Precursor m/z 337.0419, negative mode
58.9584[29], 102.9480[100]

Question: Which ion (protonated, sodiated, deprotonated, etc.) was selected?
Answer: [M+Cl]-
Question: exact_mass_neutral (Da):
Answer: 302.0725
Question: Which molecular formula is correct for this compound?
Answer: C15H14N2O3S
Question: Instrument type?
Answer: Orbitrap ID-X
Question: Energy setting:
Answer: 60% (normalized)
